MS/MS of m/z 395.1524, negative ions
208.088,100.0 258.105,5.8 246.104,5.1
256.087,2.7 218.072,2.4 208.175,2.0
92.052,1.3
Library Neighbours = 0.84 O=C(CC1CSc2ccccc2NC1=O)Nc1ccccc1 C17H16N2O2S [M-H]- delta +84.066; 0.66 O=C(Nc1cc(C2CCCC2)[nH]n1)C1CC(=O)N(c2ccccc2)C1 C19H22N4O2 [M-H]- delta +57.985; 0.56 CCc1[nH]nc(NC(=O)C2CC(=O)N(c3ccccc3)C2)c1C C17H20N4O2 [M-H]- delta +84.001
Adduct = [M-H]-
Neutral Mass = 396.1586
Formula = C24H20N4O2
Rdbe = 17
Smiles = C1C(=O)N(c2ccccc2)CC1C(=O)Nc1ccccc1-c1nc2ccccc2[nH]1
Name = N-[2-(1H-1,3-benzodiazol-2-yl)phenyl]-5-oxo-1-phenylpyrrolidine-3-carboxamide
Instrument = Bruker timsTOF Pro 2
Collision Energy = 40 eV
Ccs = 198.0
